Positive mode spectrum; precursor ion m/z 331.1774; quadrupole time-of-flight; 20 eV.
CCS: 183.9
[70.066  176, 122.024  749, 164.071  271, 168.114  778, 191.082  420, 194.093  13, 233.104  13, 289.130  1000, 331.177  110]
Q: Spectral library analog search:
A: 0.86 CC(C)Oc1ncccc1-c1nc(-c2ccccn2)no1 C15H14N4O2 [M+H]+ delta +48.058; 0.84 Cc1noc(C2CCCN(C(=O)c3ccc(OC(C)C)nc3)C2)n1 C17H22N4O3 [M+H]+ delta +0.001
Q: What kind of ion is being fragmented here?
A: [M+H]+
Q: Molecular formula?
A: C17H22N4O3
Q: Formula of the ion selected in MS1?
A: C17H23N4O3+
Q: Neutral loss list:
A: C3H6 (propene) to 289.130
Q: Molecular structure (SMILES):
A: CCc1nc(C2CCCN2C(=O)c2ccc(OC(C)C)nc2)no1
